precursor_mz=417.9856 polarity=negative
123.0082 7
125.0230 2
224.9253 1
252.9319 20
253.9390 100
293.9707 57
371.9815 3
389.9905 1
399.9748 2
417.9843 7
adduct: [M-H]-
formula: C17H14BrN3O3S
fragments: 293.9707 C11H9BrN3S-, 253.9390 C8H5BrN3S-, 123.0082 C6H3O3-
name: 2-({[5-(4-bromophenyl)-4-(prop-2-en-1-yl)-4H-1,2,4-triazol-3-yl]sulfanyl}methyl)-5-hydroxy-4H-pyran-4-one
smiles: C=CCn1c(SCc2cc(=O)c(O)co2)nnc1-c1ccc(Br)cc1
instrument: Bruker timsTOF Pro 2
collision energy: 20 eV
ccs: 188.8
